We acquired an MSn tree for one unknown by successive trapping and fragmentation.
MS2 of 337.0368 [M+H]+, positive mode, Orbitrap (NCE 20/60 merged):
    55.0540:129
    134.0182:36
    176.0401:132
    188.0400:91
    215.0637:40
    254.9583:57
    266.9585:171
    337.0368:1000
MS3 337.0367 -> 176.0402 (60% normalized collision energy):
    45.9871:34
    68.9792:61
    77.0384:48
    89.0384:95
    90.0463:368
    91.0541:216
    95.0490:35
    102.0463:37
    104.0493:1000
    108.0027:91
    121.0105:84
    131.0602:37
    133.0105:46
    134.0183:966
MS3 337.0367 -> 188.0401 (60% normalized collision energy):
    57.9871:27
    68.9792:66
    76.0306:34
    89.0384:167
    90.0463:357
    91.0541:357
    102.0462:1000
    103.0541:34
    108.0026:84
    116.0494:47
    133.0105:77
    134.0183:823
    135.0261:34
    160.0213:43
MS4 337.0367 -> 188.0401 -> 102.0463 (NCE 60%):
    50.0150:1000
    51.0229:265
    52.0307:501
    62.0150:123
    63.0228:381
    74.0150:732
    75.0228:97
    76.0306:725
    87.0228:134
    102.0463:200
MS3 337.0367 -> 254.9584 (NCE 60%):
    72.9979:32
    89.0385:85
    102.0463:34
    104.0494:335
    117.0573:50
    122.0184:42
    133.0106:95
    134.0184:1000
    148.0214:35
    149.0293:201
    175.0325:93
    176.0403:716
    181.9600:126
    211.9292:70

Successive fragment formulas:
C15H18BrN2S+ -(C6H10Br)-> C9H8N2S+
C15H18BrN2S+ -(C5H10Br)-> C10H8N2S+
C15H18BrN2S+ -(C6H10)-> C9H8BrN2S+
Q: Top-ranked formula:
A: C15H17BrN2S
Q: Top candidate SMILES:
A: Brc1ccc(-c2csc(N3CCCCCC3)n2)cc1
